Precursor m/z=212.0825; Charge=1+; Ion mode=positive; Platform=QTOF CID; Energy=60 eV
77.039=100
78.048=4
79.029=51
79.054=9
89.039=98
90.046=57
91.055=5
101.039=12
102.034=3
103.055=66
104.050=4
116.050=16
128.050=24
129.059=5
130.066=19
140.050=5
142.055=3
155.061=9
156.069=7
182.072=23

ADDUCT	[M+H-CH3OH]+
CANDIDATE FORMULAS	C8H16F3N3S (-1.1 ppm), C7H19Cl2N5 (-1.3 ppm), C13H13N3O2 (+2.7 ppm), C12H18ClNO2 (-4.8 ppm), C7H15F2N3O4 (-6.7 ppm); 14 CHNOPSFCl formulas within 10 ppm
FORMULA	C13H13N3O2
DIAGNOSTIC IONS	91.055 = benzyl/tropylium, 77.039 = phenyl
SMILES	N(C(=O)C(OC)c1ccccc1)c1cnccn1
